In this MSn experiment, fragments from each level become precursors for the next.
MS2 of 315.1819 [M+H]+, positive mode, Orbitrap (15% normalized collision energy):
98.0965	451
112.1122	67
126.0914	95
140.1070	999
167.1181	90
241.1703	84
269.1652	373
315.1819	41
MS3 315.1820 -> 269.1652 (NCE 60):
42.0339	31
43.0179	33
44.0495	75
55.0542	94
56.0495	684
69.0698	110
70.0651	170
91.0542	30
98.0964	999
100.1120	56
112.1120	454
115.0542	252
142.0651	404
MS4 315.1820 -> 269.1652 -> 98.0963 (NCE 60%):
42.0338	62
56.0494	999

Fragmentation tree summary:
C17H23N4O2+ -(H2N2O)-> C17H21N2O+ -(C11H9NO)-> C6H12N+
Q: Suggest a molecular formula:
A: C17H22N4O2
Q: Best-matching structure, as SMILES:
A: CC1CCN(C(=O)Cn2cc(C(O)c3ccccc3)nn2)CC1
